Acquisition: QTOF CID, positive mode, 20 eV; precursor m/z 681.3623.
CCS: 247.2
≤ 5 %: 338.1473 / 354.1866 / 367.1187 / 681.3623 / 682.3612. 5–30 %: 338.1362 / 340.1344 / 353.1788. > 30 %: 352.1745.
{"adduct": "[2M+Na]+", "formula": "C17H23N5O2", "fragments": "352.1745 C17H23N5NaO2+"}
